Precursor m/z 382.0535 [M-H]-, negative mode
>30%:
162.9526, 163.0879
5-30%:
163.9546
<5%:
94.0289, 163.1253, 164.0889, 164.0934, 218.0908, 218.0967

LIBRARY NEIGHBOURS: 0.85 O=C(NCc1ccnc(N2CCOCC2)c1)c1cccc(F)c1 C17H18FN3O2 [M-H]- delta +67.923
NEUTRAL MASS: 383.0604
CANDIDATE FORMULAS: C17H16Cl2FN3O2 (+1.1 ppm), C12H19Cl2F4N3S (-1.3 ppm), C9H13ClF2N9O2P (+5.6 ppm); 168 CHNOPSFCl formulas within 10 ppm
FORMULA: C17H16Cl2FN3O2
PRECURSOR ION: C17H15Cl2FN3O2-
SMILES: C(=O)(NCc1ccnc(N2CCOCC2)c1)c1cc(F)c(Cl)cc1Cl
INSTRUMENT: Bruker timsTOF Pro 2
COLLISION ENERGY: 40 eV
CCS: 189.6
